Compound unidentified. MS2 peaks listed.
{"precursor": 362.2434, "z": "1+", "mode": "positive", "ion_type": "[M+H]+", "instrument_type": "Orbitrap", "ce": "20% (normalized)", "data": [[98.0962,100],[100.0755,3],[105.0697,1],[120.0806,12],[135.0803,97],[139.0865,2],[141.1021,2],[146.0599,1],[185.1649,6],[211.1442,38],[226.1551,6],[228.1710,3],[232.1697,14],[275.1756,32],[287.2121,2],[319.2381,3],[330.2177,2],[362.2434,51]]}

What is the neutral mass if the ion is [M+H]+? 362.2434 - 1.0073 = 361.2361 Da.
Note: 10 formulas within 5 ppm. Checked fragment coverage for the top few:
C20H31N3O3 -1.2 ppm, 100%
C14H32N7O2P +1.7 ppm, 98%
C13H31N9OS -3.1 ppm, 81%
C13H28FN9O2 +3.1 ppm, 98%
Equal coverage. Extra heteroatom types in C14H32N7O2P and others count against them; C20H31N3O3 stands (-1.2 ppm, RDBE 7).
Product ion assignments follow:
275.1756 C16H23N2O2+, loss of morpholine (C4H9NO)
226.1551 C11H20N3O2+, loss of C9H12O
211.1442 C11H19N2O2+, loss of C9H13NO
185.1649 C10H21N2O+, loss of C10H11NO2
135.0803 C9H11O+, loss of C11H21N3O2
120.0806 C8H10N+, loss of C12H22N2O3
98.0962 C6H12N+, loss of C14H20N2O3
This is N-{[4-(methoxymethyl)phenyl]methyl}-4-[(morpholin-4-yl)methyl]piperidine-1-carboxamide (C20H31N3O3): C1CN(C(=O)NCc2ccc(COC)cc2)CCC1CN1CCOCC1
